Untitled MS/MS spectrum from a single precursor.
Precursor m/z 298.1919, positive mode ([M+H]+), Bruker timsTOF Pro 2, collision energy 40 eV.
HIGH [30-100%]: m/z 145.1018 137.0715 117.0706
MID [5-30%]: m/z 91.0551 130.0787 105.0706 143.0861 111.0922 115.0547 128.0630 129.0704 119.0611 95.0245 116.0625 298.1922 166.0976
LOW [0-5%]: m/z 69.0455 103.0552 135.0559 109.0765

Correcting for [M+H]+, the parent compound comes out at 298.1919 - 1.0073 = 297.1846 Da.
Got 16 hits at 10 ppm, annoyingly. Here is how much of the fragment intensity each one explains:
C18H23N3O +1.7 ppm, 100%
C15H24FN3O2 -2.1 ppm, 93%
C15H27N3OS -9.6 ppm, 91%
Formula C18H23N3O matches the most product ion signal (+1.7 ppm, 9 rings plus double bonds).
Subformula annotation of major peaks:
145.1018 C11H13+, loss of C7H11N3O
143.0861 C11H11+, loss of C7H13N3O
137.0715 C7H9N2O+, loss of C11H15N
130.0787 C10H10+, loss of C8H14N3O
117.0706 C9H9+, loss of C9H15N3O
115.0547 C9H7+, loss of C9H17N3O
111.0922 C6H11N2+, loss of C12H13NO
105.0706 C8H9+, loss of C10H15N3O
91.0551 C7H7+, loss of C11H17N3O; benzyl/tropylium
Cleaved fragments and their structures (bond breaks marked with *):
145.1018 *CC1CCCc2ccccc21
143.0861 *CC1CCCc2ccccc21
137.0715 *C(=O)c1cn[nH]c1C(C)C
130.0787 *C1CCCc2ccccc21
Formula C18H23N3O - structure CC(C)c1[nH]ncc1C(=O)NCC1CCCc2ccccc21.
